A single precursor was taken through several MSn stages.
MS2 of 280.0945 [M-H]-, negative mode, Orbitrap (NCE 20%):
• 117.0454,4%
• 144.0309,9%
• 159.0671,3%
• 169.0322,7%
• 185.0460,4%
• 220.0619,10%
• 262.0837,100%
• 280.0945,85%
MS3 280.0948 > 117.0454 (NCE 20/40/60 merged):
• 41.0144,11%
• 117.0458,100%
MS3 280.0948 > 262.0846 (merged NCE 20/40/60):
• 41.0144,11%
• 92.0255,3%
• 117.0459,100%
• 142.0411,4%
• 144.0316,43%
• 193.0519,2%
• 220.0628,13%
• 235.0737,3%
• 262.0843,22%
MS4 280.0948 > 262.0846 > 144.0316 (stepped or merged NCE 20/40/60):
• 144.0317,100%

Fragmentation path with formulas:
C13H10N7O- -(H2O)-> C13H8N7-
FORMULA: C13H11N7O
SMILES: Nc1nccnc1C(=O)Nc1ccccc1-c1ncn[nH]1
